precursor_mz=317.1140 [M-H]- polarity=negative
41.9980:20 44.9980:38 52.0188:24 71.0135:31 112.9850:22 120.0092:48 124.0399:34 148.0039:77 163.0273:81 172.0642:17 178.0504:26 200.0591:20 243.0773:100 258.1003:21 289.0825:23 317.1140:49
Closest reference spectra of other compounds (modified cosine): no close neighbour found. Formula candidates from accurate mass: C16H18N2O5 (-0.9 ppm), C7H20F2N8S2 (-2.4 ppm), C9H21ClF2N6S (+2.4 ppm), C9H15F5N6O (-4.6 ppm); 26 CHNOPSFCl formulas within 5 ppm. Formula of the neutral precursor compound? C16H18N2O5. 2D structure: COc1cc(C(=O)Nc2onc3c2CCC3)cc(OC)c1OC. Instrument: Orbitrap ID-X, MSn scans merged into one pseudo-MS2. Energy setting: merged NCE 20/30/40/60.
